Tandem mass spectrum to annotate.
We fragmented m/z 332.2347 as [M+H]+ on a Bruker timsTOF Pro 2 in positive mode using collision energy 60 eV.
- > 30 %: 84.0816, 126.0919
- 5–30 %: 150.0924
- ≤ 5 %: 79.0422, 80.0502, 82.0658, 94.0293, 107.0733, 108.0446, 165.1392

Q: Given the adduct [M+H]+, what is the neutral mass? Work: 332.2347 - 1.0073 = 331.2274 Da.
Accurate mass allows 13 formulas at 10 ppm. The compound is C19H29N3O2 (+4.4 ppm, 7 rings plus double bonds).
Major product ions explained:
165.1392 C10H17N2+, loss of C9H13NO2
150.0924 C9H12NO+, loss of C10H18N2O
126.0919 C7H12NO+, loss of C12H18N2O
84.0816 C5H10N+, loss of C14H20N2O2
79.0422 C5H5N+, loss of C14H25N2O2
Substructure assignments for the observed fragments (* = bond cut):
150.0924 *C(=O)c1cc(CC(C)C)c[nH]1
126.0919 *C(*)CN(C(C)=O)C1CC1
84.0816 *CC1CCCN1*
79.0422 *Cc1c[nH]c(*)c1
Taken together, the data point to N-cyclopropyl-N-({1-[4-(2-methylpropyl)-1H-pyrrole-2-carbonyl]pyrrolidin-2-yl}methyl)acetamide (C19H29N3O2; CC(=O)N(CC1CCCN1C(=O)c1cc(CC(C)C)c[nH]1)C1CC1).
